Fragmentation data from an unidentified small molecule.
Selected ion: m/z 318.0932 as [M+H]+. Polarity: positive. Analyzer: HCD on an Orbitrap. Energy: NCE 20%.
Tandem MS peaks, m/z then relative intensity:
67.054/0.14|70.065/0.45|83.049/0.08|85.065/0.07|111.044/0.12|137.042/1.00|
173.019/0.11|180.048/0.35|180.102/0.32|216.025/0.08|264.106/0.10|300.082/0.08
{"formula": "C14H20ClNO3S", "smiles": "OC(C(=O)NCCCCc1ccc(Cl)s1)C1(O)CCC1"}
